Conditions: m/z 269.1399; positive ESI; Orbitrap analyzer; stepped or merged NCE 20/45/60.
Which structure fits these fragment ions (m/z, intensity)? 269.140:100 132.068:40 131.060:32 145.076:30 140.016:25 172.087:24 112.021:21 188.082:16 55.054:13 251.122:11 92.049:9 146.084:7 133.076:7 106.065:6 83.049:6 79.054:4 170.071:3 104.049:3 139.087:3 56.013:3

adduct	[M+H]+
neutral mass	268.1324
precursor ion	C15H17N4O+
fragments	145.076 C9H9N2+; 132.068 C8H8N2+; 131.060 C8H7N2+
formula	C15H16N4O
rdbe	10
groups	benzene ring; imidazole
smiles	Cc1nc2ccccc2n1Cc1noc(C2(C)CC2)n1
